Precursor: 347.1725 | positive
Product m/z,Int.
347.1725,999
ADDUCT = [M+H]+
FORMULA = C18H18N8
INSTRUMENT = Orbitrap ID-X
COLLISION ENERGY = NCE 20
